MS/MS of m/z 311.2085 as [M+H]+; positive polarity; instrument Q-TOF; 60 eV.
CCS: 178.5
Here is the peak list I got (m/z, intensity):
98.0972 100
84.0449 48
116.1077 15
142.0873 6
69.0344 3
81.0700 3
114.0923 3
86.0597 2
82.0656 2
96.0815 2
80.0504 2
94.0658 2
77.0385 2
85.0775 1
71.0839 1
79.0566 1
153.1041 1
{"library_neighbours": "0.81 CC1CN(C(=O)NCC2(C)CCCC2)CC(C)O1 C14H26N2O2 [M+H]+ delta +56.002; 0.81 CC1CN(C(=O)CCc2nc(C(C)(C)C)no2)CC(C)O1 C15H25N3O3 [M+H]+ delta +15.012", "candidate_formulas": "C15H26N4O3 (+2.4 ppm), C13H31N2O4P (-3.0 ppm), C10H24F2N8O (-9.3 ppm); 13 CHNOPSFCl formulas within 10 ppm", "formula": "C15H26N4O3", "smiles": "C(CNC(=O)N1CC(C)OC(C)C1)Cc1nc(C(C)C)no1"}
